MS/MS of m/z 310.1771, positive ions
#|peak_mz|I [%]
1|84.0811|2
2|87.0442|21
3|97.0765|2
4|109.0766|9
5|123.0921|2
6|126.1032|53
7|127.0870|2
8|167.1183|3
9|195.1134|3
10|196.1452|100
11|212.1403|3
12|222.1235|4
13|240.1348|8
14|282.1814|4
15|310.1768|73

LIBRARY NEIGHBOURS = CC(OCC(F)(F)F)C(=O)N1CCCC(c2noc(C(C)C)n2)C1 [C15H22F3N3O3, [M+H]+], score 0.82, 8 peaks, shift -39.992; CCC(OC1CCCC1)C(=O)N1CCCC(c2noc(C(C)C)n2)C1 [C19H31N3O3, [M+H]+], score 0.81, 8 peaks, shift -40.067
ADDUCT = [M+H]+
FORMULA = C15H23N3O4
DIAGNOSTIC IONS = 84.0811 = tetrahydropyridinium (piperidine type)
SMILES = CC(C)c1nc(C2CCCN(C(=O)C3COCCO3)C2)no1
INSTRUMENT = Bruker timsTOF Pro 2
COLLISION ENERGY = 20/40/60 eV combined
CCS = 170.6
